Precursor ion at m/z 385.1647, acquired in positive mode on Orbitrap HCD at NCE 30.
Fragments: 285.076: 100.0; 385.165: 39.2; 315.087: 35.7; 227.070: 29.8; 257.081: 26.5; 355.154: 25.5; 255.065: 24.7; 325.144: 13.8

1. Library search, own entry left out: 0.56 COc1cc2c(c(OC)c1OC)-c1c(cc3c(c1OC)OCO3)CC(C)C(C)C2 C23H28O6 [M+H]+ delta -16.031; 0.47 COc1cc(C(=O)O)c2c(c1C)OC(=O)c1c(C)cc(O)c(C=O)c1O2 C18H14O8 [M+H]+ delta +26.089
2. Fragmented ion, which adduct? [M+H]+
3. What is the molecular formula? C22H24O6
4. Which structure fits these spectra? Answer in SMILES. COc1c2c(cc3c1-c1c(cc4c(c1OC)OCO4)CC(C)C(C)C3)OCO2
5. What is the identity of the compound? Schizandrin C
6. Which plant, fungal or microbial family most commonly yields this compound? Schisandraceae
